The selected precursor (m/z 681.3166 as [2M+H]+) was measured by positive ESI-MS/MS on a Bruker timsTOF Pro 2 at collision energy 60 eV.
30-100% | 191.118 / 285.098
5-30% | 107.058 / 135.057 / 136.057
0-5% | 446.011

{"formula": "C18H20N4O3", "fragments": "285.098 C14H13N4O3+, 191.118 C11H15N2O+", "groups": "amide; benzene ring; pyrazole", "smiles": "CC(C)Cn1ncc(C(=O)Nc2ccc3oc(=O)[nH]c3c2)c1C1CC1", "name": "5-cyclopropyl-1-(2-methylpropyl)-N-(2-oxo-2,3-dihydro-1,3-benzoxazol-5-yl)-1H-pyrazole-4-carboxamide"}
